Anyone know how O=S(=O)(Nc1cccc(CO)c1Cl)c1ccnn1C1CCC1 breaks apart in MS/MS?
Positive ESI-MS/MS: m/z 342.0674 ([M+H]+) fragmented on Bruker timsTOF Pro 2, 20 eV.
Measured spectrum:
122.0839 4 C7H10N2+
157.0292 16
170.0374 16
181.0647 3
192.0602 4
193.0657 13
206.0484 6
211.0768 18
234.0337 100 C10H8N3O2S+
270.0103 58 C10H9ClN3O2S+
282.0104 3 C11H9ClN3O2S+
324.0585 13 C14H15ClN3O2S+
342.0673 37 C14H17ClN3O3S+
